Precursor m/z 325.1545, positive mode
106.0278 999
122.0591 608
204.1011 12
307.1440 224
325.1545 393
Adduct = [M+H]+
Candidate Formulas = C11H21F5N2O3 (0.0 ppm), C19H20N2O3 (-0.5 ppm), C16H24ClF3O (+1.4 ppm); 21 CHNOPSFCl formulas within 5 ppm
Formula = C19H20N2O3
Fragments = 307.1440 C19H19N2O2+
Smiles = CCCCN1C(=O)C(O)(CC(=O)c2cccnc2)c2ccccc21
Instrument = Orbitrap ID-X
Collision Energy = NCE 15%
